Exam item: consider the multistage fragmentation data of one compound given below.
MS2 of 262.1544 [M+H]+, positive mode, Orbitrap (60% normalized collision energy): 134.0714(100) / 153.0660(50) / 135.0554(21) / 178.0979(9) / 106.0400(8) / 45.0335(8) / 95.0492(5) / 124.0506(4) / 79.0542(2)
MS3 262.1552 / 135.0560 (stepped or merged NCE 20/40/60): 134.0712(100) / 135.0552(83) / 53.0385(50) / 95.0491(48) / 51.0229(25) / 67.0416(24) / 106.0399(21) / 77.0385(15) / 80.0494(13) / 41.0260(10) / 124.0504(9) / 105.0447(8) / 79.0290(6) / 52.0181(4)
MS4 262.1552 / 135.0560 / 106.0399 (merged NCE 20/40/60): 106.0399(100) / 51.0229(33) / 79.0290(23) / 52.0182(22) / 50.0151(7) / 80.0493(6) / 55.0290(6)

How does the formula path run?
C14H20N3O2+, minus C7H13NO gives C7H7N2O+
1. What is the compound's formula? C14H19N3O2
2. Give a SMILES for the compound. C1CC1C1COCCN1C(=O)c1n[nH]c2c1CCC2
